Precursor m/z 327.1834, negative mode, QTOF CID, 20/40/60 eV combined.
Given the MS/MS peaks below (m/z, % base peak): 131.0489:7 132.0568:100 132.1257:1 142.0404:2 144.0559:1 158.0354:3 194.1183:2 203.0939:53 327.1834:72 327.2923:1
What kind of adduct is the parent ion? [M-H]-. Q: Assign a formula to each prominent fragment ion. 203.0939 C10H11N4O-, 132.0568 C7H6N3-. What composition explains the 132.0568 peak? C7H6N3-. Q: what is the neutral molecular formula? C18H24N4O2. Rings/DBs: 9. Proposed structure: CC(NC(=O)CC1CCCCC1)C(=O)Nc1cccc2[nH]cnc12.
